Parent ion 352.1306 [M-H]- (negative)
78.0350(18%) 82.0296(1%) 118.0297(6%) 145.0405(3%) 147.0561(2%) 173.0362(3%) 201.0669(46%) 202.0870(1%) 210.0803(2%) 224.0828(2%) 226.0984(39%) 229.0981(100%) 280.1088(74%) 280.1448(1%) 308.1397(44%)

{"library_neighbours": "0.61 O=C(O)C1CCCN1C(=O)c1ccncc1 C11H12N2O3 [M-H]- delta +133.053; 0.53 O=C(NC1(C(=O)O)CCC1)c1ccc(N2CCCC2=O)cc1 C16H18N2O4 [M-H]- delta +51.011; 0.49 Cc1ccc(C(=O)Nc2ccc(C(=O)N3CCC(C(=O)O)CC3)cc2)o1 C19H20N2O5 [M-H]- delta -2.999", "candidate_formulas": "C19H19N3O4 (+0.9 ppm), C11H24ClN7O2S (-6.2 ppm), C18H22F2NO2P (+6.4 ppm); 68 CHNOPSFCl formulas within 10 ppm", "formula": "C19H19N3O4", "smiles": "C(=O)(NCc1cccc(NC(=O)c2ccncc2)c1)C1(C(=O)O)CCC1", "instrument": "Bruker timsTOF Pro 2", "collision_energy": "40 eV", "ccs": "182.2"}
